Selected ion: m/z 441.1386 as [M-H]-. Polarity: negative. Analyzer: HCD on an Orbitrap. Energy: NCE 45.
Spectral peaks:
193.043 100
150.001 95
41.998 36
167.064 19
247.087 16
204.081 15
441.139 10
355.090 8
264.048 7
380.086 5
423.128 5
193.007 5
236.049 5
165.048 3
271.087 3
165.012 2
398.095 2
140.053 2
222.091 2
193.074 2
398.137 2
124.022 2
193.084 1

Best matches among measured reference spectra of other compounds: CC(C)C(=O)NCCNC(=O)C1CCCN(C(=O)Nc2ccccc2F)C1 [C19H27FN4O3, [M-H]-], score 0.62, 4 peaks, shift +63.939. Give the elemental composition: C25H22N4O2S. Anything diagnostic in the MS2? 41.998 = cyanate. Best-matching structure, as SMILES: CN1CCc2c(sc(NC(=O)c3cc(-c4ccccc4)nc4ccccc34)c2C(N)=O)C1.
